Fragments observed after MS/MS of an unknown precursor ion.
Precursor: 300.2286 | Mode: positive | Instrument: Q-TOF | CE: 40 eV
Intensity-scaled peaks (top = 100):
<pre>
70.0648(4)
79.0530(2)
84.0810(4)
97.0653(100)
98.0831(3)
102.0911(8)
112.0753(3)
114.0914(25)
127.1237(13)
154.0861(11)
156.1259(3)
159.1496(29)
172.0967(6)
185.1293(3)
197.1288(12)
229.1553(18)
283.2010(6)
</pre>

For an [M+H]+ ion, the uncharged species has mass 300.2286 - 1.0073 = 299.2213 Da.
Tolerance 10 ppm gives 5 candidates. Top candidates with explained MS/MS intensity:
C15H29N3O3 +1.4 ppm, 100%
C8H26FN9O2 +6.6 ppm, 31%
C13H26FN7 -6.8 ppm, 47%
Annotation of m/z 197.1288 as C10H17N2O2+ requires C15H29N3O3; C13H26FN7 cannot supply it.
Result: C15H29N3O3 explains the most MS/MS signal at +1.4 ppm, RDBE 3.
Interpreting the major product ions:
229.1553 C11H21N2O3+, loss of C4H9N
197.1288 C10H17N2O2+, loss of C5H13NO
172.0967 C8H14NO3+, loss of C7H16N2
159.1496 C8H19N2O+, loss of C7H11NO2
154.0861 C8H12NO2+, loss of C7H18N2O
127.1237 C7H15N2+, loss of C8H15NO3
114.0914 C6H12NO+, loss of C9H18N2O2
102.0911 C5H12NO+, loss of C10H18N2O2
97.0653 C6H9O+, loss of C9H21N3O2
For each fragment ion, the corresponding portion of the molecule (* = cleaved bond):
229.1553 *OC(*)(C)C(=O)N1CCN(CCOC)C(C)C1
159.1496 *N1CCN(CCOC)C(C)C1
127.1237 *CCN1CCN(*)CC1C
114.0914 *C1(C)CC(N)CCO1
Compound: COCCN1CCN(C(=O)C2(C)CC(N)CCO2)CC1C; Formula: C15H29N3O3
